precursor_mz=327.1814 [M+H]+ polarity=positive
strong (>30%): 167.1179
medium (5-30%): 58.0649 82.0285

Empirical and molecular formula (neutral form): C18H22N4O2. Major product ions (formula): 167.1179 C9H15N2O+; 82.0285 C4H4NO+; 58.0649 C3H8N+. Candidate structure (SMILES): CCc1nocc1CN(C)C(C)c1nnc(-c2cccc(C)c2)o1. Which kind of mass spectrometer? Orbitrap ID-X. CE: NCE 20.
